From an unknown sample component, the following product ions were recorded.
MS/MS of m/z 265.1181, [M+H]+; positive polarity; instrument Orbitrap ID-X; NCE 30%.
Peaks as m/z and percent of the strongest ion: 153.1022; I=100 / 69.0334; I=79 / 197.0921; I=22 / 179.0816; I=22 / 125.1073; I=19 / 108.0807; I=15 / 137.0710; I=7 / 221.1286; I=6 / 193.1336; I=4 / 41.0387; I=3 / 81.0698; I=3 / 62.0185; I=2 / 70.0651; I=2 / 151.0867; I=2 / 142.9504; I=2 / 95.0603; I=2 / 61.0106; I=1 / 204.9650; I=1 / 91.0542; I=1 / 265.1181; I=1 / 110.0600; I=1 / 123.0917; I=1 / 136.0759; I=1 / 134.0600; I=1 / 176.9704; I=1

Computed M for [M+H]+: 265.1181 - 1.0073 = 264.1108
Formula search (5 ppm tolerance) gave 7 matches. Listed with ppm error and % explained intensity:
C11H18F2N2OS +0.1 ppm, 89%
C13H16N2O4 -0.7 ppm, 98%
C8H17ClN6O2 +2.5 ppm, 83%
C7H17N6O3P +3.2 ppm, 94%
C14H17FN2S +4.5 ppm, 17%
C13H16N2O4 (-0.7 ppm, RDBE 7) gives the best fit to the product ions.
Working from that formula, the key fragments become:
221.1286 C12H17N2O2+, loss of carbon dioxide (CO2)
197.0921 C9H13N2O3+, loss of C4H4O
193.1336 C11H17N2O+, loss of C2O3
179.0816 C9H11N2O2+, loss of C4H6O2
153.1022 C8H13N2O+, loss of C5H4O3
137.0710 C7H9N2O+, loss of C6H8O3
125.1073 C7H13N2+, loss of C6H4O4
108.0807 C7H10N+, loss of C6H7NO4
69.0334 C4H5O+, loss of C9H12N2O3
For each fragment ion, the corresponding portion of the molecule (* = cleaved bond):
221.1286 *c1ncoc1C1CCCN(C(=O)C2CC2)C1
197.0921 *N1CCCC(c2ocnc2C(=O)O)C1
153.1022 *c1ncoc1C1CCCN(*)C1
69.0334 *C(=O)C1CC1
The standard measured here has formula C13H16N2O4 and structure O=C(O)c1ncoc1C1CCCN(C(=O)C2CC2)C1.
